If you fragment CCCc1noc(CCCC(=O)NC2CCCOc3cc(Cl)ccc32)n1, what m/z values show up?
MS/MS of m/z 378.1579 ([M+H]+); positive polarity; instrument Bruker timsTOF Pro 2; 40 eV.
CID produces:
117.0707:5[C9H9+] 125.0161:36[C7H6Cl+] 131.0497:2[C9H7O+] 139.0507:4[C6H7N2O2+] 141.0114:5[C7H6ClO+] 145.0656:17[C10H9O+] 146.0733:49 153.0105:2[C8H6ClO+] 153.0476:9[C9H10Cl+] 181.0420:100[C10H10ClO+]
